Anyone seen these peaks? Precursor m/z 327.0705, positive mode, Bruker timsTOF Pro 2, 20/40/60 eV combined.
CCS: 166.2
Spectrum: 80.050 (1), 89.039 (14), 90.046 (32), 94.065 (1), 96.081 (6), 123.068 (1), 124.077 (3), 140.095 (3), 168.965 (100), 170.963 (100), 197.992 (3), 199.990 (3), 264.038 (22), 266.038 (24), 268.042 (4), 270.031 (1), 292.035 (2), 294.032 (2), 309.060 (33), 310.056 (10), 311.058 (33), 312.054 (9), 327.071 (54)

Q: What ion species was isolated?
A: [M+H]+
Q: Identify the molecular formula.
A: C14H19BrN2O2
Q: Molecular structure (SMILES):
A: NC(=O)CC1(O)CCCN(Cc2cccc(Br)c2)C1
